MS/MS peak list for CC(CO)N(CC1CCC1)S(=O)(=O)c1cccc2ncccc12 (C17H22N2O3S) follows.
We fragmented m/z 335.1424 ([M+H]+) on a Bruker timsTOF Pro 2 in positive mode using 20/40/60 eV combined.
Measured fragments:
dominant, above 30% of base peak | 129.0580 [C9H7N+] 335.1434 [C17H23N2O3S+]
intermediate, 5-30% | 146.0613 209.0386 277.1015 [C14H17N2O2S+]
minor, below 5% | 194.0275 [C9H8NO2S+] 210.0224 267.0802 [C12H15N2O3S+]
CCS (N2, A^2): 177.4
